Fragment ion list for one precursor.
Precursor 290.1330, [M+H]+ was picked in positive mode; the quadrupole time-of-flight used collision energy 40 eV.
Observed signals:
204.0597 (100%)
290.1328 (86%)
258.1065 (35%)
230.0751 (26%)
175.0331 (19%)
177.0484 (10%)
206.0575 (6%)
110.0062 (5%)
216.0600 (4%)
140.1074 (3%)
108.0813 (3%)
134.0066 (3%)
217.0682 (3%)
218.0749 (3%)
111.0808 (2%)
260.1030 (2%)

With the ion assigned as [M+H]+, the free molecule has mass 290.1330 - 1.0073 = 289.1257.
Neutral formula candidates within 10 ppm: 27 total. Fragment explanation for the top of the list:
C9H18F3N3O4 +2.7 ppm, 90%
C15H19N3OS +2.9 ppm, 96%
C14H21ClFNO2 +4.3 ppm, 91%
C13H21FNO3P +4.9 ppm, 81%
C12H17F2N3O3 +6.7 ppm, 80%
Best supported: C15H19N3OS, mass error +2.9 ppm, RDBE 8.
Here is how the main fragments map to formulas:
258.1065 C14H16N3S+, loss of methanol (CH4O)
230.0751 C12H12N3S+, loss of C3H8O
216.0600 C11H10N3S+, loss of C4H10O
204.0597 C10H10N3S+, loss of C5H10O
177.0484 C9H9N2S+, loss of C6H11NO
175.0331 C9H7N2S+, loss of C6H13NO
Which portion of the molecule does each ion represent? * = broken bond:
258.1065 *C1CCN(c2cc(C)nc(-c3cccs3)n2)CC1
177.0484 *c1cc(C)nc(-c2cccs2)n1
175.0331 *c1cc(C)nc(-c2cccs2)n1
Our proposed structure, COC1CCN(c2cc(C)nc(-c3cccs3)n2)CC1, matches the formula C15H19N3OS.
